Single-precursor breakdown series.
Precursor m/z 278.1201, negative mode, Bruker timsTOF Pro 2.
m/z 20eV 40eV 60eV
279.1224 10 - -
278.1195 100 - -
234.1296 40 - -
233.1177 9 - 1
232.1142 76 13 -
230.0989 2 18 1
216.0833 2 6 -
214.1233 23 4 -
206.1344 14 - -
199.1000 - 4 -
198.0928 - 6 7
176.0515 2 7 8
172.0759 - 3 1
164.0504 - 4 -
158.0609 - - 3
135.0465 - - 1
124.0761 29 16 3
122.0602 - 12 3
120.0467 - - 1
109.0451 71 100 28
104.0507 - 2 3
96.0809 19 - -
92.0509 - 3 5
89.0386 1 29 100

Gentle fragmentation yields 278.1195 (C15H17FNO3-) as the main ion, while stronger fragmentation makes 89.0386 (C7H5-) the main ion.
Name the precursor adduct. [M-H]-
Molecular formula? C15H18FNO3
Structure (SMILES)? Cc1cc(F)cc(C(=O)N2CCCC(C)C2C(=O)O)c1
